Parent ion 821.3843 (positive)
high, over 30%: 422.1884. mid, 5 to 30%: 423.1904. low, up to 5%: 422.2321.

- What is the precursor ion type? [2M+Na]+
- Neutral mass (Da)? 399.1980
- What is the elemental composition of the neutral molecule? C22H29N3O2S
- Instrument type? Bruker timsTOF Pro 2
- Which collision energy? 60 eV
- Collision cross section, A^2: 289.7
